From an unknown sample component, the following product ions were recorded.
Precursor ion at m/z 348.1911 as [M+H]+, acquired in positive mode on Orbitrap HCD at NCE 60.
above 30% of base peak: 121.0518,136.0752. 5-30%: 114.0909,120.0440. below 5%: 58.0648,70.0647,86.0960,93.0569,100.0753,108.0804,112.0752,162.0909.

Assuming [M+H]+, subtracting the adduct gives 348.1911 - 1.0073 = 347.1838 Da for the neutral.
Mass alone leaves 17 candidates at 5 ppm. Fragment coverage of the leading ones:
C12H26N7O3P +1.0 ppm, 100%
C18H25N3O4 -2.0 ppm, 100%
C11H22FN9O3 +2.5 ppm, 100%
C11H25N9O2S -3.9 ppm, 100%
Parsimony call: C18H25N3O4 (-2.0 ppm, RDBE 8) beats C12H26N7O3P, which covers the fragments equally but needs more heteroatom kinds.
Here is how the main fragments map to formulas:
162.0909 C10H12NO+, loss of C8H14N2O3
136.0752 C8H10NO+, loss of C10H16N2O3
121.0518 C7H7NO+, loss of C11H19N2O3
120.0440 C7H6NO+, loss of C11H20N2O3
114.0909 C6H12NO+, loss of C12H14N2O3
108.0804 C7H10N+, loss of C11H16N2O4
100.0753 C5H10NO+, loss of C13H16N2O3; methylene-morpholinium
93.0569 C6H7N+, loss of C12H19N2O4
86.0960 C5H12N+, loss of C13H14N2O4
Matched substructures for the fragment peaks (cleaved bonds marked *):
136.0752 *CN(*)c1ccccc1OC
121.0518 *N(*)c1ccccc1OC
120.0440 *N(*)c1ccccc1OC
114.0909 *CC1CN(C)CCO1
ID: COc1ccccc1N1CC(C(=O)NCC2CN(C)CCO2)CC1=O  FORMULA: C18H25N3O4
